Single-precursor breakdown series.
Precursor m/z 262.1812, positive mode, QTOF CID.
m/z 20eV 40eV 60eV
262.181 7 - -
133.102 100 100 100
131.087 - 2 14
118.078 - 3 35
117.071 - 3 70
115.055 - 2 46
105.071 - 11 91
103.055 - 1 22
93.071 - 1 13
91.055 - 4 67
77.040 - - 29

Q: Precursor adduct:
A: [M+H]+
Q: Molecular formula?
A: C16H23NO2
Q: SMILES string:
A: Cc1cc(C)c(CN2CCCC(C(=O)O)C2)c(C)c1
